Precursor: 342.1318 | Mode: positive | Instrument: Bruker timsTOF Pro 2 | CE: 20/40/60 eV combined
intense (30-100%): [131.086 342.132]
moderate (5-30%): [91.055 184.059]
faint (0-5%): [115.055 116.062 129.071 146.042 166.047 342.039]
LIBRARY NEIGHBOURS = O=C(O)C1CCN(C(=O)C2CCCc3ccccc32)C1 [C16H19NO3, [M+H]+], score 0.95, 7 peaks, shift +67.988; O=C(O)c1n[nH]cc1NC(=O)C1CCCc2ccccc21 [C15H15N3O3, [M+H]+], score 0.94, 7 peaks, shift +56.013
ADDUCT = [M+H]+
FORMULA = C17H18F3NO3
PRECURSOR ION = C17H19F3NO3+
FRAGMENTS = 184.059 C6H9F3NO2+, 166.047 C6H7F3NO+, 131.086 C10H11+, 116.062 C9H8+, 115.055 C9H7+
SMILES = O=C(C1CCCc2ccccc21)N1CCC(C(=O)O)(C(F)(F)F)C1
NAME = 1-(1,2,3,4-tetrahydronaphthalene-1-carbonyl)-3-(trifluoromethyl)pyrrolidine-3-carboxylic acid
